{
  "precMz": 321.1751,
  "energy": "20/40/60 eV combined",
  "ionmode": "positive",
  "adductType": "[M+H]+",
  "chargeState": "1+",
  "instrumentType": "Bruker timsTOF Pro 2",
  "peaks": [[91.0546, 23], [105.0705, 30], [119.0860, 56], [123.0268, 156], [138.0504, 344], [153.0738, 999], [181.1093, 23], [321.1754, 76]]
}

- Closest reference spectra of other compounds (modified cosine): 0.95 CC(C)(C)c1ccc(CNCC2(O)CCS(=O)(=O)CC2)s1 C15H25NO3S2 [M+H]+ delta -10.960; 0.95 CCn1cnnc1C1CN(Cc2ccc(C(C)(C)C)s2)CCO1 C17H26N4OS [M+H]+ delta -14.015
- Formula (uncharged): C16H24N4OS
- Can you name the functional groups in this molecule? tertiary amine; morpholine; thiophene
- Substance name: 4-[(5-tert-butylthiophen-2-yl)methyl]-2-(4-methyl-4H-1,2,4-triazol-3-yl)morpholine
- What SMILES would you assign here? Cn1cnnc1C1CN(Cc2ccc(C(C)(C)C)s2)CCO1
